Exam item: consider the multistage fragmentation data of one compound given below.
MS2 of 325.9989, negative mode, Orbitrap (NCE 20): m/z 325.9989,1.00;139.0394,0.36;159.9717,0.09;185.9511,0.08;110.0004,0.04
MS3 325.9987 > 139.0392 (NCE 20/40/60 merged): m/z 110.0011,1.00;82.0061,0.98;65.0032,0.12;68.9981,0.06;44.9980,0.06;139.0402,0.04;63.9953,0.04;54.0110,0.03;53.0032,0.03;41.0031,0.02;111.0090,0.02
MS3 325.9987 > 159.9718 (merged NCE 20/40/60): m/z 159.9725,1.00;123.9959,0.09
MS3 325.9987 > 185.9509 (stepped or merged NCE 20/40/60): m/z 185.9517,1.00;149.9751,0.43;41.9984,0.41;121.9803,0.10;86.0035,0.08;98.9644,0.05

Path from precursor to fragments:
C14H10Cl2NO4- -(C7H3Cl2NO)-> C7H7O3-
C14H10Cl2NO4- -(C8H6O4)-> C6H4Cl2N-
C14H10Cl2NO4- -(C7H8O3)-> C7H2Cl2NO-
ADDUCT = [M-H]-
FORMULA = C14H11Cl2NO4
SMILES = CCOc1coc(C(=O)Nc2ccc(Cl)c(Cl)c2)cc1=O
NAME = N-(3,4-dichlorophenyl)-5-ethoxy-4-oxo-4H-pyran-2-carboxamide
